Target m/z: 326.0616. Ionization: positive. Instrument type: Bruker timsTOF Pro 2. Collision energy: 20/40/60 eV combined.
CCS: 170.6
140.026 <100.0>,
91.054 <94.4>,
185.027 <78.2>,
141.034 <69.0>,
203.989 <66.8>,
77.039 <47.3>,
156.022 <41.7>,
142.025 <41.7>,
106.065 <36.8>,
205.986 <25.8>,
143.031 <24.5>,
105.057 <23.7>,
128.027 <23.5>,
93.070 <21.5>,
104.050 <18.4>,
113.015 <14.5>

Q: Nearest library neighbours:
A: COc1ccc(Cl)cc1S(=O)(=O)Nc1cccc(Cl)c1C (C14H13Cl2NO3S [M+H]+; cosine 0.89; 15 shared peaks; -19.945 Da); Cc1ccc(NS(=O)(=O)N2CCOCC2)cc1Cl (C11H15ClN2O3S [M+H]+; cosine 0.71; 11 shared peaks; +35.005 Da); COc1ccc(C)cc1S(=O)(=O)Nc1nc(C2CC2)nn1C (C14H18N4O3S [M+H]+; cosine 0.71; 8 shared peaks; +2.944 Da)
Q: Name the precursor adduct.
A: [M+H]+
Q: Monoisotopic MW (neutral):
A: 325.0539
Q: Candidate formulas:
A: C15H16ClNO3S (+1.2 ppm), C7H11F4N3O7 (+3.1 ppm), C8H10F3N7O2S (-7.9 ppm), C11H18Cl2N3O2P (+9.1 ppm); 83 CHNOPSFCl formulas within 10 ppm
Q: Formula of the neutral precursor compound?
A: C15H16ClNO3S
Q: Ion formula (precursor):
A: C15H17ClNO3S+
Q: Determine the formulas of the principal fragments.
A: 203.989 C7H7ClNO2S+; 185.027 C8H9O3S+; 140.026 C7H7ClN+; 128.027 C6H7ClN+; 106.065 C7H8N+; 105.057 C7H7N+; 91.054 C7H7+; 77.039 C6H5+
Q: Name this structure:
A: N-(3-chloro-2-methylphenyl)-2-methoxy-5-methylbenzene-1-sulfonamide
Q: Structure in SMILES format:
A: COc1ccc(C)cc1S(=O)(=O)Nc1cccc(Cl)c1C
